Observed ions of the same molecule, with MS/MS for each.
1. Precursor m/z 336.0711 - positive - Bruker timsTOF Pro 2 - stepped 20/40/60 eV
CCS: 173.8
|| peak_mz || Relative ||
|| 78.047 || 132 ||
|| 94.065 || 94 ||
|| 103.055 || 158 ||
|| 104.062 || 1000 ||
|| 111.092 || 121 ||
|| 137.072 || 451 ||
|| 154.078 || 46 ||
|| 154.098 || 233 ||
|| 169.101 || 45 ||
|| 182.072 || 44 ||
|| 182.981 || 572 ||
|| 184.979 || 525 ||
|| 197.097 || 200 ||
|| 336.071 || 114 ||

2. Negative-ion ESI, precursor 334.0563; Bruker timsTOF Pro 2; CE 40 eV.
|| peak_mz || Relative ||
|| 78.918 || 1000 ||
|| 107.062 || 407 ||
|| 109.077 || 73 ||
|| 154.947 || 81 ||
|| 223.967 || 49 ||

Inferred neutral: 335.0638 from 336.0711 as [M+H]+, 335.0636 from 334.0563 as [M-H]-
Proposed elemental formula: C15H18BrN3O
Major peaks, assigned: from the [M+H]+ precursor, 182.981 C8H8Br+, 154.098 C7H12N3O+, 137.072 C7H9N2O+, 104.062 C8H8+, 103.055 C8H7+
Connectivity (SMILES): CC(NC(=O)N1CCC(C#N)CC1)c1ccc(Br)cc1
What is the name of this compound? N-[1-(4-bromophenyl)ethyl]-4-cyanopiperidine-1-carboxamide
